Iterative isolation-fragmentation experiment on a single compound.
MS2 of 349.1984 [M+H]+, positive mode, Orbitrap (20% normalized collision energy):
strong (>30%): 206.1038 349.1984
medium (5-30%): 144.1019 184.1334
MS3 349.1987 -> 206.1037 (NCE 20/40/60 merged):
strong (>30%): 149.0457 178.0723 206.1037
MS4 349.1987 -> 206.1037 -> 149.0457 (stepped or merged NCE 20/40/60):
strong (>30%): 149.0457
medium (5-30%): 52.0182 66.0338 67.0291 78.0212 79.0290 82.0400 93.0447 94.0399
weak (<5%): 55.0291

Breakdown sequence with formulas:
C16H25N6O3+ -(C7H13NO2)-> C9H12N5O+ -(C3H7N)-> C6H5N4O+
Neutral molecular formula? C16H24N6O3. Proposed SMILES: COC(=O)C1CCN(CCCNc2nc3c(cnn3C)c(=O)[nH]2)CC1.
